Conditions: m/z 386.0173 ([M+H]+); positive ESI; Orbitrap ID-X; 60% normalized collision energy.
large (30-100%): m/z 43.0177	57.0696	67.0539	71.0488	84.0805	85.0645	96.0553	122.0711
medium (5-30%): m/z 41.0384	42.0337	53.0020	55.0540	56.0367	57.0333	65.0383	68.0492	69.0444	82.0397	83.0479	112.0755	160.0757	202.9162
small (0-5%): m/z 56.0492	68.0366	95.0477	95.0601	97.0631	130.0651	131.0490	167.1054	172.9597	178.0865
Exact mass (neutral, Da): 385.0096
Top-ranked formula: C14H16BrN3O3S
Substructure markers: 57.0696 = butyl cation
What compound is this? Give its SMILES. O=S(=O)(Nc1cnn(CC2CCCO2)c1)c1cccc(Br)c1
